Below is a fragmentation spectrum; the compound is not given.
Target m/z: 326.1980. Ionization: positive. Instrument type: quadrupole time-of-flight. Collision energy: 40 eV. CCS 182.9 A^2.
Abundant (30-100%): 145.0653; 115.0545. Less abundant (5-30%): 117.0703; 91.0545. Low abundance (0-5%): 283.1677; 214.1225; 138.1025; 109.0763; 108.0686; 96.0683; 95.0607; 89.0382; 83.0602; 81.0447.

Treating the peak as [M+H]+ leaves a neutral of 326.1980 - 1.0073 = 325.1907 Da.
A 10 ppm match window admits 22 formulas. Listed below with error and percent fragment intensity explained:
C18H23N5O +1.4 ppm, 98%
C15H24FN5O2 -2.1 ppm, 98%
C16H28N3O2P -3.7 ppm, 96%
C15H27N5OS -8.9 ppm, 96%
C18H28FNOS +9.7 ppm, 88%
Candidate C18H23N5O preferred (+1.4 ppm, RDBE 10); candidates such as C15H24FN5O2 achieve the same coverage only with more heteroatom kinds.
Here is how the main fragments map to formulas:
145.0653 C10H9O+, loss of C8H15N5
117.0703 C9H9+, loss of C9H15N5O
115.0545 C9H7+, loss of C9H17N5O
109.0763 C6H9N2+, loss of C12H15N3O
91.0545 C7H7+, loss of C11H17N5O; benzyl/tropylium
Cleavage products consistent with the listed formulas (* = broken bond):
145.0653 *C(=O)c1cccc(C2CC2)c1
117.0703 *c1cccc(C2CC2)c1
115.0545 *c1cccc(C2CC2)c1
109.0763 *C1CN(*)CC1N(C)C
Structure: c1ccc(C2CC2)cc1C(=O)N1CC(N(C)C)C(n2ccnn2)C1 (C18H23N5O).
